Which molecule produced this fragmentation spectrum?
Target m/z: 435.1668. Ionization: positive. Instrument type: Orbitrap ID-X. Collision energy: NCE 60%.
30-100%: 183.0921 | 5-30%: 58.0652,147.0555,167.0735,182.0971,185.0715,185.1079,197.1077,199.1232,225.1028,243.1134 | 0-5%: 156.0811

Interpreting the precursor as [M+H]+ gives M = 435.1668 - 1.0073, i.e. 434.1595 Da.
Note: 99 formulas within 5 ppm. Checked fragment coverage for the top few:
C16H22N10O3S -0.4 ppm, 100%
C23H22N4O5 +1.2 ppm, 100%
C20H23FN4O6 -1.5 ppm, 100%
Equal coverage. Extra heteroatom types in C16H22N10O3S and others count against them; C23H22N4O5 stands (+1.2 ppm, RDBE 15).
Formulas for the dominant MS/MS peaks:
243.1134 C14H15N2O2+, loss of C9H8N2O3
225.1028 C14H13N2O+, loss of C9H10N2O4
199.1232 C13H15N2+, loss of C10H8N2O5
197.1077 C13H13N2+, loss of C10H10N2O5
185.1079 C12H13N2+, loss of C11H10N2O5
185.0715 C11H9N2O+, loss of C12H14N2O4
183.0921 C12H11N2+, loss of C11H12N2O5
182.0971 C13H12N+, loss of C10H11N3O5
147.0555 C8H7N2O+, loss of C15H16N2O4
Compound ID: Tryptoquivaline Q; molecular formula C23H22N4O5; SMILES CC1(C)NC2N(C1=O)c1ccccc1C2(O)CC(C(=O)O)n1cnc2ccccc2c1=O
